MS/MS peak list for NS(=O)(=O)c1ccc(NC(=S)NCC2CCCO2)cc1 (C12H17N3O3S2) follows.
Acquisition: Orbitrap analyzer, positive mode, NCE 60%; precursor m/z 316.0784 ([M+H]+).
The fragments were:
43.018, 49; 56.049, 30; 57.070, 53; 67.054, 99; 84.080, 27; 85.064, 100; 102.091, 20; 214.994, 35
